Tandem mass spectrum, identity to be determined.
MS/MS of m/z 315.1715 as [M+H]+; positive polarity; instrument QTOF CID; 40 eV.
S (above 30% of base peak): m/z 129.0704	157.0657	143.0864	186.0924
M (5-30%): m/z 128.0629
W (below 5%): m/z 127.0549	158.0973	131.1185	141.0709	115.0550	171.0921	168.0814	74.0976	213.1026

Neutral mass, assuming [M+H]+: 315.1715 - 1.0073 = 314.1642 Da.
Exam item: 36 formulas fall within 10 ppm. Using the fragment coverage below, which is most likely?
C9H24FN6O3P +3.4 ppm, 99%
C18H22N2O3 +3.8 ppm, 99%
C8H20F2N8O3 +5.0 ppm, 93%
C11H19FN8O2 +8.7 ppm, 71%
C23H22O -9.0 ppm, 85%
Tie-break: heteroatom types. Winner C18H22N2O3 (+3.8 ppm, RDBE 9); runner-up C9H24FN6O3P needs more element kinds.
Major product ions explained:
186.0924 C12H12NO+, loss of C6H11NO2
157.0657 C11H9O+, loss of C7H14N2O2
143.0864 C11H11+, loss of C7H12N2O3
129.0704 C10H9+, loss of C8H14N2O3
128.0629 C10H8+, loss of C8H15N2O3
Bond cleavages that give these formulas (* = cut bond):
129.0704 *CC1(*)CCc2ccccc21
128.0629 *CC1(*)CCc2ccccc21
Identification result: 2-{2',5'-dioxo-2,3-dihydrospiro[indene-1,3'-pyrrolidin]-1'-yl}-N-(2-methylpropyl)acetamide (C18H22N2O3) with SMILES CC(C)CNC(=O)CN1C(=O)CC2(CCc3ccccc32)C1=O.
